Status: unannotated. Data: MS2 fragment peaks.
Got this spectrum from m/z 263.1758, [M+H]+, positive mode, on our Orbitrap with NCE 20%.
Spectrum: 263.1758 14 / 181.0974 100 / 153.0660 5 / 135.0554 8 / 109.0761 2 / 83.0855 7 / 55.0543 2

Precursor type [M+H]+; M(neutral) = 263.1758 - 1.0073 = 262.1685 Da.
5 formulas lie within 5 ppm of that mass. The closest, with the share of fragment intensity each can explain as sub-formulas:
C8H22N8S -1.1 ppm, 9%
C15H22N2O2 +1.5 ppm, 100%
C12H23FN2O3 -2.9 ppm, 7%
C10H23ClN6 +4.8 ppm, 7%
C13H27O3P -4.8 ppm, 7%
m/z 135.0554: C7H7N2O+ (C15H22N2O2); unassigned (C8H22N8S).
We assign C15H22N2O2, which fits the MS/MS peaks best (+1.5 ppm; RDBE = 6).
So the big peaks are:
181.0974 C9H13N2O2+, loss of C6H10
153.0660 C7H9N2O2+, loss of C8H14
135.0554 C7H7N2O+, loss of C8H16O
83.0855 C6H11+, loss of C9H12N2O2
Fragment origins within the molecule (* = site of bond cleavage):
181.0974 *Nc1ccc(C(=O)OCC)cc1N
153.0660 *Nc1ccc(C(=O)O*)cc1N
135.0554 *Nc1ccc(C(*)=O)cc1N
83.0855 *C1CCCCC1
Identification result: Ferrostatin-1 (C15H22N2O2) with SMILES c1c(C(=O)OCC)ccc(NC2CCCCC2)c1N.
A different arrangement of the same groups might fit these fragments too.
